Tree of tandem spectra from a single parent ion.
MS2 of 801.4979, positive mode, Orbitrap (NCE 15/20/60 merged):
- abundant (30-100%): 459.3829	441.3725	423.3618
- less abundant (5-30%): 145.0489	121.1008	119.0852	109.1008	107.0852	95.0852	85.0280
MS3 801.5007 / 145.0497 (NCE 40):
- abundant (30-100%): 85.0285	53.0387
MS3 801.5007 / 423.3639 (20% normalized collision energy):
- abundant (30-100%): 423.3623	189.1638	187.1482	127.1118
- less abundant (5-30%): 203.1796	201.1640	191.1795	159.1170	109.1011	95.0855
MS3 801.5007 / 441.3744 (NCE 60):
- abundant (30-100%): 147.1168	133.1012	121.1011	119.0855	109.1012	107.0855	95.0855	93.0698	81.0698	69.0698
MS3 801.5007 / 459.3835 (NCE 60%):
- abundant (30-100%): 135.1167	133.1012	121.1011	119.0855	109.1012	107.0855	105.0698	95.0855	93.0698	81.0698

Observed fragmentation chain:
C42H73O14+, minus C36H64O10 gives C6H9O4+
C42H73O14+, minus C12H26O13 gives C30H47O+
C42H73O14+, minus C12H24O12 gives C30H49O2+
C42H73O14+, minus C12H22O11 gives C30H51O3+
Which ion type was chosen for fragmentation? [M+H]+. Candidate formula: C42H72O14. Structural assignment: CC(CCC(O)C(C)(C)O)C1CCC2(C)C3CC=C4C(CCC(OC5OC(COC6OC(CO)C(O)C(O)C6O)C(O)C(O)C5O)C4(C)C)C3(C)C(O)CC12C. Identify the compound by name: Mogroside II-A2.
